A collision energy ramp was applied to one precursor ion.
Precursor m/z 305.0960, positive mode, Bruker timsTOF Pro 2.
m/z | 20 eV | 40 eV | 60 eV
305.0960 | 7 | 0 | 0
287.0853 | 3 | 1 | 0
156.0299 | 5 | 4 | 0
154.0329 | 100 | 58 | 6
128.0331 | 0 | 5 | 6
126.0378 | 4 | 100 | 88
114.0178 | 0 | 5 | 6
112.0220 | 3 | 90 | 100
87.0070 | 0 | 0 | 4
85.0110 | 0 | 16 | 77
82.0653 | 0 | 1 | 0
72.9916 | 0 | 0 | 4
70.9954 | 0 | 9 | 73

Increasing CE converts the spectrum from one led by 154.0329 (C7H8NOS+) to one led by 112.0220 (C5H6NS+).
Note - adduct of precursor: [M+H]+. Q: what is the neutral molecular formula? C15H16N2O3S. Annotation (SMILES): COC(=O)c1ccc(NC(=O)CCc2csc(C)n2)cc1.
